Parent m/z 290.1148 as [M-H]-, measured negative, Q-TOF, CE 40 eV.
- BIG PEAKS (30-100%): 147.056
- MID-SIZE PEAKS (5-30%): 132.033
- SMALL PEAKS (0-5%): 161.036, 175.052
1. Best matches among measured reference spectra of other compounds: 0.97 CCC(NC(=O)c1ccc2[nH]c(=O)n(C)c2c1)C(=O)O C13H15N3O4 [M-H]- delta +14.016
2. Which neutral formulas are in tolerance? C14H17N3O4 (+0.6 ppm), C11H21ClF3NO2 (+2.7 ppm), C8H18N7O3P (+4.1 ppm), C12H16F3N3O2 (+9.0 ppm); 24 CHNOPSFCl formulas within 10 ppm
3. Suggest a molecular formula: C14H17N3O4
4. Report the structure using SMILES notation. CC(C)C(NC(=O)c1ccc2[nH]c(=O)n(C)c2c1)C(=O)O
